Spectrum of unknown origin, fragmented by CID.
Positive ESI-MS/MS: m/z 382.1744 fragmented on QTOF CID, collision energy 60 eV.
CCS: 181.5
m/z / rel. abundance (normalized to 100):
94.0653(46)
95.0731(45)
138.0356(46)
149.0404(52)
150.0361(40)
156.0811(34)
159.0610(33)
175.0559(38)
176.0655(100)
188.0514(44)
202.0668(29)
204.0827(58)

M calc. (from [M+H]+): 382.1744 - 1.0073 = 381.1671 Da
The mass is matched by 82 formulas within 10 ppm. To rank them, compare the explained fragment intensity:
C21H26ClF2NO +0.1 ppm, 100%
C14H20FN9O3 -0.5 ppm, 100%
C22H24FN3S -1.0 ppm, 100%
C15H24N7O3P -1.8 ppm, 100%
C19H22F3N3O2 +1.9 ppm, 100%
C19H22F3N3O2 and C14H20FN9O3 tie on the fragments. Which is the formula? C19H22F3N3O2 (+1.9 ppm, RDBE 9).
Given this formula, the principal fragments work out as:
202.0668 C12H9FNO+, loss of C7H14F2N2O
156.0811 C11H10N+, loss of C8H13F3N2O2
95.0731 C6H9N+, loss of C13H14F3N2O2
94.0653 C6H8N+, loss of C13H15F3N2O2
Fragments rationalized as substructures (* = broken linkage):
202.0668 *CCC(CC*)c1noc2cc(F)ccc12
The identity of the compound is O=C(NCC1CCCC1(F)F)N1CCC(c2noc3cc(F)ccc23)CC1, formula C19H22F3N3O2.
Because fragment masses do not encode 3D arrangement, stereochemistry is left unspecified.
